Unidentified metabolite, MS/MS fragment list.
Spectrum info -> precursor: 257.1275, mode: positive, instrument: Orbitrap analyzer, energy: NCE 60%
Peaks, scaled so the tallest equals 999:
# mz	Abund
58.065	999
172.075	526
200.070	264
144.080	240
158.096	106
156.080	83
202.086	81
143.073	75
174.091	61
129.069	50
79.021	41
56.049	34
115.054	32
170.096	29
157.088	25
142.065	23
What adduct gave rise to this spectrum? [M+H]+
Formula: C15H16N2O2
Deduced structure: CCN1CCc2nc3ccccc3c(C(=O)O)c2C1
